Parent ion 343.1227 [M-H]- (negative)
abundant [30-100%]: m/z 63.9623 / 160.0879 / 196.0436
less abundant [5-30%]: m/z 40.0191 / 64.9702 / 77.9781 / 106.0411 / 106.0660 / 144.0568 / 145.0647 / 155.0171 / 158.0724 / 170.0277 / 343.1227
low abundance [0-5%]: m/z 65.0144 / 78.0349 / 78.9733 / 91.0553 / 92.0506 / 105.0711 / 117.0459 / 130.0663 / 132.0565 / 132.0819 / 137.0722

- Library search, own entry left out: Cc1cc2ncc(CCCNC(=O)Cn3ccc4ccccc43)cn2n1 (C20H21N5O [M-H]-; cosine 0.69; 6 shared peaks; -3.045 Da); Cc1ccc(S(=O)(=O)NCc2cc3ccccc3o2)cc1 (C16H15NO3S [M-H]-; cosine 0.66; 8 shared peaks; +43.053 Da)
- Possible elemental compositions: C14H24ClF3N2S (-0.3 ppm), C17H20N4O2S (-2.1 ppm), C9H19ClF2N8O2 (+3.5 ppm), C12H23F3N4S2 (-4.8 ppm); 36 CHNOPSFCl formulas within 5 ppm
- Best-fit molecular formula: C17H20N4O2S
- Molecular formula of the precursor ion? C17H19N4O2S-
- Which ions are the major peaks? 196.0436 C9H10NO2S-; 170.0277 C7H8NO2S-; 160.0879 C9H10N3-; 158.0724 C9H8N3-; 155.0171 C7H7O2S-; 77.9781 CH2O2S-; 64.9702 HO2S-; 63.9623 O2S-
- Anyone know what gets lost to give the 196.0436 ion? C8H9N3
- Please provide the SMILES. Cc1cccc(S(=O)(=O)NCCCc2cnc3cc(C)nn3c2)c1
- Which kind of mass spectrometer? Orbitrap ID-X, MSn scans merged into one pseudo-MS2
- Collision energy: merged NCE 20/30/40/60
